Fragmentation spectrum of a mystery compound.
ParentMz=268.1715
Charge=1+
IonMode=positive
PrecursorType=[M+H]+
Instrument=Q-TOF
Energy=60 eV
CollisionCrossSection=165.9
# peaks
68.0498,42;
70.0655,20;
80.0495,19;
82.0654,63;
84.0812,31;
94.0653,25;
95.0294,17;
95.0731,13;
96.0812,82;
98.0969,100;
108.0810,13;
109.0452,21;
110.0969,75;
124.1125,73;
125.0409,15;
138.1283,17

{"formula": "C15H22FNO2", "smiles": "c1ccc(F)cc1OC1CCN(CC(O)CC)CC1"}
